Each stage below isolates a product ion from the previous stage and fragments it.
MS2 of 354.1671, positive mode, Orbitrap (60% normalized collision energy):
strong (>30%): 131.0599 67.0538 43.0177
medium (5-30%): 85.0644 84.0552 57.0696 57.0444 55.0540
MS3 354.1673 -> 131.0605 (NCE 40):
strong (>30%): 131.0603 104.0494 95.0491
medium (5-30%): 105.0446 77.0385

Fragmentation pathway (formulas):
C17H20N7O2+ -(C9H13N5O2)-> C8H7N2+
What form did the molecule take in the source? [M+H]+. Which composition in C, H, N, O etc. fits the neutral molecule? C17H19N7O2. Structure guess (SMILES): O=C(Cc1ccc(-n2cnnn2)cc1)Nc1cnn(CC2CCCO2)c1.
